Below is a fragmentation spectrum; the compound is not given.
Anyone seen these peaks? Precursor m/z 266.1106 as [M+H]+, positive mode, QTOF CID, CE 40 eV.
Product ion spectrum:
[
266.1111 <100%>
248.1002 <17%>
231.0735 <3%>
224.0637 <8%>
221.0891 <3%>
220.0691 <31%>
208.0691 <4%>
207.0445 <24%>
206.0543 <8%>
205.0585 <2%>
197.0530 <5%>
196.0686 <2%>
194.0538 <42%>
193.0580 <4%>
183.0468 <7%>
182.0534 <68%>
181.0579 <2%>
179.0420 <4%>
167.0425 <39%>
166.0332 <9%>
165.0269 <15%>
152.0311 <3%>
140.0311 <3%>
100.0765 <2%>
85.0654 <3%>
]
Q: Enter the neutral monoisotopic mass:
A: 265.1027
Q: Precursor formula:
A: C13H14F2N3O+
Q: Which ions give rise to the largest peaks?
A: 194.0538 C9H6F2N3+, 182.0534 C8H6F2N3+, 167.0425 C8H5F2N2+
Q: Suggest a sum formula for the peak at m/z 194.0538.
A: C9H6F2N3+
Q: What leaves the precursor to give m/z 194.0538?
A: C4H8O
Q: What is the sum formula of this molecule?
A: C13H13F2N3O
Q: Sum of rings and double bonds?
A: 8
Q: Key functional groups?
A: alcohol; benzene ring; piperidine; pyrimidine; aryl fluoride
Q: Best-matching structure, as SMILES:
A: OC1CCCN(c2ncnc3cc(F)c(F)cc23)C1
